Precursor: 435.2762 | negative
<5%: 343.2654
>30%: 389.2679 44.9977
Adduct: [M+HCOO]-
Formula: C24H38O4
Neutral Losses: CH2O2 (formic acid from the adduct) to 389.2679
Class: Steroids and steroid derivatives / Bile acids, alcohols and derivatives
Smiles: CC(CCC(=O)O)C1CCC2C3C(=O)CC4CC(O)CCC4(C)C3CCC12C
Name: 3a,7k-chenodeoxy-cholic-acid
Instrument: Orbitrap ID-X
Collision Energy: NCE 60%
